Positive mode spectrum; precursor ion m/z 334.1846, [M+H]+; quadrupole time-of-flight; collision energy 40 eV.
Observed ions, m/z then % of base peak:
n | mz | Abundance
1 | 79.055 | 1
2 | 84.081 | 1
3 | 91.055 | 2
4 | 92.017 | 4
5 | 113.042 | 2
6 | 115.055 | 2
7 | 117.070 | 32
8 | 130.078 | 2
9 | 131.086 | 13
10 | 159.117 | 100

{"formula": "C19H27NO2S", "smiles": "C1OCC1(C)CSCC(=O)NC(C)c1ccc2c(c1)CCCC2"}
